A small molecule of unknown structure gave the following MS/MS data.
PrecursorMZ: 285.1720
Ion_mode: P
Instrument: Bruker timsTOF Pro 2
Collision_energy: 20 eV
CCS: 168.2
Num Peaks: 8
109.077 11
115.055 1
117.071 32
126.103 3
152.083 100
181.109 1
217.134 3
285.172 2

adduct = [M+H]+
formula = C16H20N4O
smiles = n1cccn1CCCNC(=O)N1CCC1c1ccccc1
